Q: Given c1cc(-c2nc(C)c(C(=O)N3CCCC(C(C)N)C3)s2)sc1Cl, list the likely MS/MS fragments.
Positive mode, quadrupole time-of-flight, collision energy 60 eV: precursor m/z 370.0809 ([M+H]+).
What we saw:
ProductMz = 241.950 213.955 178.987 172.929 169.983 154.972 143.968 112.113 70.996
Intensity = 29.8 100.0 2.8 93.4 3.8 2.0 9.3 3.3 14.3
label = [C9H5ClNOS2+] [C8H5ClNS2+] [C8H5NS2+] - - - - [C7H14N+] -
